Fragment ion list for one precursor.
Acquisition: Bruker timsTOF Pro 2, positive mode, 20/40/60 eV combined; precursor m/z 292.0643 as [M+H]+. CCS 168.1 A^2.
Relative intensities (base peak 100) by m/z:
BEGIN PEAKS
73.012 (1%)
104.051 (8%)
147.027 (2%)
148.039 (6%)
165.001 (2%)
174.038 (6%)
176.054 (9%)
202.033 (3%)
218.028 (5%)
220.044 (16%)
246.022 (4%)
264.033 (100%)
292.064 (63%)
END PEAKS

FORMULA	C14H13NO4S
SMILES	CCOC(=O)c1sc(-c2cccc(C(=O)O)c2)nc1C
NAME	3-[5-(ethoxycarbonyl)-4-methyl-1,3-thiazol-2-yl]benzoic acid
